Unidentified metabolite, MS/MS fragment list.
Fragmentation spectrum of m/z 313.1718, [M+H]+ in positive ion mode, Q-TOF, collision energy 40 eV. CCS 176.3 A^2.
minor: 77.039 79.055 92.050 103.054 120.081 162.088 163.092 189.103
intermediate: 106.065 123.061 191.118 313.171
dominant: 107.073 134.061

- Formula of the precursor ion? C19H22FN2O+
- Provide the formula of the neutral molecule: C19H21FN2O
- Calc. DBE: 10
- Canonical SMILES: Cc1ccc(CC(=O)N(C2CC2)C(C)c2ccccc2F)cn1
